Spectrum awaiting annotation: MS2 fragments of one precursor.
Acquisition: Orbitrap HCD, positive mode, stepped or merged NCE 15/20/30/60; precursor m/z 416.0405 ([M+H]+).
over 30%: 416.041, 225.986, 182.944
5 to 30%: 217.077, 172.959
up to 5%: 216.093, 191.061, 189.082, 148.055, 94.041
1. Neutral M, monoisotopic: 415.0332
2. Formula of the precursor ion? C19H16BrFN3O2+
3. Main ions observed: 225.986 C9H9BrNO+, 217.077 C12H10FN2O+, 182.944 C7H4BrO+
4. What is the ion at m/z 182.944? C7H4BrO+
5. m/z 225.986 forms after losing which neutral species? C10H7FN2O
6. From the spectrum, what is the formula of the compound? C19H15BrFN3O2
7. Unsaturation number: 13
8. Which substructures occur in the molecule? amide; benzene ring; aryl fluoride; aryl bromide
9. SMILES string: C(=O)(NCCn1nc(-c2ccc(F)cc2)ccc1=O)c1cccc(Br)c1
